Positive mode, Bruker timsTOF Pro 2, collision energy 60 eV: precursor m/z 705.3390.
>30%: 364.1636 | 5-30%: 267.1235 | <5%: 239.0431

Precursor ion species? [2M+Na]+
Which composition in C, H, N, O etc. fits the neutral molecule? C19H23N3O3
Compound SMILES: Cc1nc(COc2ccccc2C(=O)NCC23CCC(CC2)C3)no1
